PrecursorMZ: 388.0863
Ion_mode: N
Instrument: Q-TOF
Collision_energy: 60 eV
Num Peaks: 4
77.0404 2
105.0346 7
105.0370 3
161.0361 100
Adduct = [M-H]-
Candidate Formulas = C10H18F6N3O4P (-0.9 ppm), C14H17ClF5N3O2 (+1.6 ppm), C19H17ClFN3O3 (-1.7 ppm); 150 CHNOPSFCl formulas within 10 ppm
Formula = C19H17ClFN3O3
Fragments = 161.0361 C8H5N2O2-
Name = N-[(2-chloro-6-fluorophenyl)methyl]-3-(1,4-dioxo-1,2,3,4-tetrahydrophthalazin-2-yl)-N-methylpropanamide
Smiles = O=c1[nH]n(CCC(=O)N(C)Cc2c(F)cccc2Cl)c(=O)c2ccccc12
